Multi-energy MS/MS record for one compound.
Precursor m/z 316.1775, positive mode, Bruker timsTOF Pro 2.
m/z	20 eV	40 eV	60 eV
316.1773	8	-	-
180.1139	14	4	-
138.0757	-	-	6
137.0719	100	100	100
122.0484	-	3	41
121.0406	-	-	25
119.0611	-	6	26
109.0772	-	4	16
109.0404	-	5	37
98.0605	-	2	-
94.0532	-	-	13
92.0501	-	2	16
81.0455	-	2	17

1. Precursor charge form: [M+H]+
2. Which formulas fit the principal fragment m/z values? 180.1139 C9H14N3O+; 137.0719 C7H9N2O+; 121.0406 C6H5N2O+; 119.0611 C7H7N2+; 109.0772 C6H9N2+; 109.0404 C5H5N2O+; 94.0532 C5H6N2+; 92.0501 C6H6N+
3. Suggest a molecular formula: C16H21N5O2
4. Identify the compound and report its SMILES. CC(C)c1[nH]ncc1C(=O)N1CCC(c2nc(C3CC3)no2)C1
